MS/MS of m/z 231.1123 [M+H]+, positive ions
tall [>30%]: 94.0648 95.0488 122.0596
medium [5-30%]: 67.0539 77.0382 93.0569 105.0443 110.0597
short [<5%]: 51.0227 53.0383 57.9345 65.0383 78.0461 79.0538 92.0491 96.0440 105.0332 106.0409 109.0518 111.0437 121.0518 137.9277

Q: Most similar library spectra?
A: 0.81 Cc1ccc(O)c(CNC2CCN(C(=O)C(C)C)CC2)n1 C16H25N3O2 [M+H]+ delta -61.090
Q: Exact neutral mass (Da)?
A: 230.1055
Q: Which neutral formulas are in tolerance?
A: C13H14N2O2 (-2.2 ppm), C8H14F4N2O (+3.5 ppm), C6H11FN8O (+4.5 ppm); 6 CHNOPSFCl formulas within 5 ppm
Q: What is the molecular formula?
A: C13H14N2O2
Q: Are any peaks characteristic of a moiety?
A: 77.0382 = phenyl
Q: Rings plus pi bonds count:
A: 8
Q: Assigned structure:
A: Nc1ccc(O)c(Cc2cc(N)ccc2O)c1
Q: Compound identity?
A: 2,2'-Methylenebis(4-aminophenol)
Q: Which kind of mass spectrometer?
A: Orbitrap ID-X
Q: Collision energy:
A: 60% (normalized)
